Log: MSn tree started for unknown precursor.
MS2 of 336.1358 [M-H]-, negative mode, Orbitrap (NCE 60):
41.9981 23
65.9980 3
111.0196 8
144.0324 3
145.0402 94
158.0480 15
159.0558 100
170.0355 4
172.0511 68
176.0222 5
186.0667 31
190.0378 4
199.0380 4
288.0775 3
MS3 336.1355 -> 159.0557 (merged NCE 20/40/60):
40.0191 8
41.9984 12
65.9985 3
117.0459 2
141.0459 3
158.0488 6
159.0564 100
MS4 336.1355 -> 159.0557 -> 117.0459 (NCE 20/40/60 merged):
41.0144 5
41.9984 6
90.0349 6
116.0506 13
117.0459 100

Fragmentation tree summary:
C19H18N3O3- -(C10H11NO2)-> C9H7N2O- -(C2H2O)-> C7H5N2-
Which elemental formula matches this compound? C19H19N3O3
Structure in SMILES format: COCc1cccc(C(=O)N(C)Cc2nc(=O)c3ccccc3[nH]2)c1
